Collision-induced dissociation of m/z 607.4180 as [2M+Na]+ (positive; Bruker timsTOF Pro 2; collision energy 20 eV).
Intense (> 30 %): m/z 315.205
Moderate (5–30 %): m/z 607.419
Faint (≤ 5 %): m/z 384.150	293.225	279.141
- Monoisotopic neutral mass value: 292.2151
- Candidate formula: C17H28N2O2
- Determine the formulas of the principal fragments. 315.205 C17H28N2NaO2+
